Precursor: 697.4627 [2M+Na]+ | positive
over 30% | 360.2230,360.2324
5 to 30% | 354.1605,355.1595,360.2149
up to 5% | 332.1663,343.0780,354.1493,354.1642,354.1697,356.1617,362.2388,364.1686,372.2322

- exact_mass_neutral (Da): 337.2365
- Molecular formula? C18H31N3O3
- Parent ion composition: C36H62N6NaO6+
- MS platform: Bruker timsTOF Pro 2
- Which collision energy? 20 eV
- CCS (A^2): 259.5
